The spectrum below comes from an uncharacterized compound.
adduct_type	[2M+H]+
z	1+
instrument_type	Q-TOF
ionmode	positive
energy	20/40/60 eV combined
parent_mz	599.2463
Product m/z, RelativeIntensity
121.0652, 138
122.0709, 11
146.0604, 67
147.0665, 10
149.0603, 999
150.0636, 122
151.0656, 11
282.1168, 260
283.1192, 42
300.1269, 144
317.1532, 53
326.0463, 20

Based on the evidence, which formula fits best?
C14H21NO4S
Predicted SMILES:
Cc1cc(CNS(=O)(=O)CC(C)(C)C)ccc1C(=O)O
